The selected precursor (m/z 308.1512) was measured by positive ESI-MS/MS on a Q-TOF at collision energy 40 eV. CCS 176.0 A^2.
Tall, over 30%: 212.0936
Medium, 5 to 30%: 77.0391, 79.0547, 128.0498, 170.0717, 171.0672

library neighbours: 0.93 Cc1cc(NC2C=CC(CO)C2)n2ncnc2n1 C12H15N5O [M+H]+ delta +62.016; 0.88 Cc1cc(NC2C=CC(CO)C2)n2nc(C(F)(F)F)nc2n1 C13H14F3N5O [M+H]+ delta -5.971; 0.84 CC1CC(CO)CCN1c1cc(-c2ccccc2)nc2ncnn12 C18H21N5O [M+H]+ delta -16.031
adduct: [M+H]+
neutral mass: 307.1433
formula: C17H17N5O
precursor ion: C17H18N5O+
rdbe: 12
smiles: OCC1C=CC(Nc2cc(-c3ccccc3)nc3ncnn23)C1
name: [(1R,4S)-4-({5-phenyl-[1,2,4]triazolo[1,5-a]pyrimidin-7-yl}amino)cyclopent-2-en-1-yl]methanol
